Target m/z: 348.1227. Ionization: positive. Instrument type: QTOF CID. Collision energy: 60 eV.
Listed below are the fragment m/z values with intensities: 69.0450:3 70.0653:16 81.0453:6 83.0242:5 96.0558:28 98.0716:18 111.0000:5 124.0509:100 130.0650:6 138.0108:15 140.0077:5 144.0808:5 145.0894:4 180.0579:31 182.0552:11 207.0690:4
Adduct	[M+H]+
Neutral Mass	347.1149
Fragments	180.0579 C10H11ClN+; 124.0509 C5H6N3O+; 96.0558 C4H6N3+
Formula	C16H18ClN5O2
Rdbe	10
Groups	lactam, urea, benzene ring, pyrazole, aryl chloride
Smiles	C(=O)(Nc1ccn(C)n1)NC1CCCN(c2ccccc2Cl)C1=O
